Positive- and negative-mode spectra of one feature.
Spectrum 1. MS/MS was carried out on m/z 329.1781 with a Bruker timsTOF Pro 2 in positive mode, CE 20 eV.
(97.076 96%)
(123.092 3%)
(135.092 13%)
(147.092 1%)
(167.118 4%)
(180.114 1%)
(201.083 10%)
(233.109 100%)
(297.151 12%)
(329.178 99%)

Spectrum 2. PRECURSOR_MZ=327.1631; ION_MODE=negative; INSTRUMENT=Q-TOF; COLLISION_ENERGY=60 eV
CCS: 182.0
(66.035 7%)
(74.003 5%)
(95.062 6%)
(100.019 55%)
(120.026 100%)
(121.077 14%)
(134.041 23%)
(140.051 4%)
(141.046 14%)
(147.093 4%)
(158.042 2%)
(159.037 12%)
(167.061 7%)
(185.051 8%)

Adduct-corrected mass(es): 328.1708 from 329.1781 as [M+H]+, 328.1704 from 327.1631 as [M-H]-.
Formula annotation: C18H21FN4O
What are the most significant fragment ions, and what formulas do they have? from the [M-H]- precursor, 141.046 C9H5N2-, 134.041 C8H5FN-, 121.077 C7H9N2-, 120.026 C7H3FN-, 100.019 C7H2N-
Can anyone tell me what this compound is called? 4-{[(2S,4R)-2-(4,5-dimethyl-1H-imidazol-2-yl)-4-methoxypyrrolidin-1-yl]methyl}-2-fluorobenzonitrile
SMILES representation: COC1CC(c2nc(C)c(C)[nH]2)N(Cc2ccc(C#N)c(F)c2)C1
